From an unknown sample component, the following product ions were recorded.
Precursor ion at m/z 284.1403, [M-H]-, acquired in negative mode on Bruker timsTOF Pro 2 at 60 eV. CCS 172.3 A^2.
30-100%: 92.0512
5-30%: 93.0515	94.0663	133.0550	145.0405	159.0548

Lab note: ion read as [M-H]-, so M = 284.1403 + 1.0073 = 285.1476 Da.
22 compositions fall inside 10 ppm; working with C16H19N3O2 (-0.5 ppm; RDBE 9).
Here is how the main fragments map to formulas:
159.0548 C9H7N2O-, loss of C7H11NO
145.0405 C8H5N2O-, loss of C8H13NO
133.0550 C8H7NO-, loss of C8H11N2O
94.0663 C6H8N-, loss of C10H10N2O2
92.0512 C6H6N-, loss of C10H12N2O2
Fragments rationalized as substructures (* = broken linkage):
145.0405 *CNC(=O)c1cccc(N*)c1
133.0550 *c1cccc(NC(C)=O)c1
94.0663 *c1ccc(C)n1C
92.0512 *c1ccc(C)n1C
Correct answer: CC(=O)Nc1cccc(C(=O)NCc2ccc(C)n2C)c1 with formula C16H19N3O2
